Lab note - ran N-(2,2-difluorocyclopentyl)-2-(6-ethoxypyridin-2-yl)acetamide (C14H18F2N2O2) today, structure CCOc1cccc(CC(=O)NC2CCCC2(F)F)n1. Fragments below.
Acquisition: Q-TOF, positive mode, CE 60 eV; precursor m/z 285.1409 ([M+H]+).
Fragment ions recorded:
mz 80.050 relInt 100 assignment C5H6N+ | mz 108.045 relInt 29 assignment C6H6NO+ | mz 81.034 relInt 22 assignment C5H5O+ | mz 77.039 relInt 7 assignment C6H5+ | mz 91.054 relInt 5 | mz 136.076 relInt 4 assignment C8H10NO+ | mz 85.045 relInt 4 assignment C5H6F+ | mz 117.045 relInt 3 assignment C7H5N2+ | mz 92.050 relInt 3 assignment C6H6N+ | mz 135.055 relInt 3 assignment C7H7N2O+ | mz 90.035 relInt 3 | mz 91.042 relInt 3 assignment C6H5N+ | mz 82.066 relInt 2 assignment C5H8N+
CCS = 166.8
